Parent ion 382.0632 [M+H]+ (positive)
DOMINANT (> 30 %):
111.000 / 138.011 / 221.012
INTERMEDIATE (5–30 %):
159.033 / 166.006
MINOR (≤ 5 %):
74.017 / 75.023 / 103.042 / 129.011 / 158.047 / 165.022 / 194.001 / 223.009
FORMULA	C16H16ClN3O4S
FRAGMENTS	221.012 C10H6ClN2O2+; 111.000 C6H4Cl+; 75.023 C6H3+
RDBE	10
SMILES	O=C(c1nn(-c2cccc(Cl)c2)cc1O)N1CC(C2CS(=O)(=O)C2)C1
INSTRUMENT	Bruker timsTOF Pro 2
COLLISION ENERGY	60 eV
CCS	190.7
